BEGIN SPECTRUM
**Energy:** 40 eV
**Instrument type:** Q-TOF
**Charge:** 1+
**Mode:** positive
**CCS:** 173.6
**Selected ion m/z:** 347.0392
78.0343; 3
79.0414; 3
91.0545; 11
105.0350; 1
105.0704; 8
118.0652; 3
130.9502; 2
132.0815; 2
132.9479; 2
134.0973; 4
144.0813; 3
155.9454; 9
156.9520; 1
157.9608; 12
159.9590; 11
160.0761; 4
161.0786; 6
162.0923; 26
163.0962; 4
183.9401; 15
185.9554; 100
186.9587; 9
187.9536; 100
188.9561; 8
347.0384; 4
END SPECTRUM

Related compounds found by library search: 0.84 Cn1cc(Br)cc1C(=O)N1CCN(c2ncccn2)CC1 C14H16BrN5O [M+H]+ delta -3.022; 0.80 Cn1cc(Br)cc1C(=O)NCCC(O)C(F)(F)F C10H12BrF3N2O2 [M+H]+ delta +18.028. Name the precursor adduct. [M+H]+. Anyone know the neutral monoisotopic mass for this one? 346.0317. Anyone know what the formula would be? C16H15BrN2O2. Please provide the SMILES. O=C(c1cncc(Br)c1)N1CCOC(c2ccccc2)C1.
